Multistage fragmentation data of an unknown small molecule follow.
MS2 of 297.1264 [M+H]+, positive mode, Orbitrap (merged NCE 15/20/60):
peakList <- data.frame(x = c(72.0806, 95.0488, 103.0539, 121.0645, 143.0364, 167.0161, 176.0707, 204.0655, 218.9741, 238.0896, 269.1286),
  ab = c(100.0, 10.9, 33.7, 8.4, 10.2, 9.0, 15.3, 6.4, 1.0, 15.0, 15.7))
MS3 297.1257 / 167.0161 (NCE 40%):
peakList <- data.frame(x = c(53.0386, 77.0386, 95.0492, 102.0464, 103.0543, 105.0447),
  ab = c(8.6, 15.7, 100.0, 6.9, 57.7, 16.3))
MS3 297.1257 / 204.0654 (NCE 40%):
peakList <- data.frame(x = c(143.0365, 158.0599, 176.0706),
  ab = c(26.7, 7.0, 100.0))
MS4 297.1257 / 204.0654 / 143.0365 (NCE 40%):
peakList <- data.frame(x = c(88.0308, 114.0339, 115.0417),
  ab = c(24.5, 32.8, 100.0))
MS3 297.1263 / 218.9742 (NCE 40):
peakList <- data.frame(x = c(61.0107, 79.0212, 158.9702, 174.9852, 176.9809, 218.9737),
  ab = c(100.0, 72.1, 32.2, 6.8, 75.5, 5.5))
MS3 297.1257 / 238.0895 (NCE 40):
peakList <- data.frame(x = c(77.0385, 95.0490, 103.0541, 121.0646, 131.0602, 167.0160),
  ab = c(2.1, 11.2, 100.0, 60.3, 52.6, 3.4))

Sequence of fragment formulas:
C14H21N2O3S+, minus C6H14N2O gives C8H7O2S+
C14H21N2O3S+, minus C2H5NO gives C12H16NO2S+
Formula: C14H20N2O3S
Smiles: C=Cc1ccc(S(=O)(=O)N(CCC)CC(=O)NC)cc1
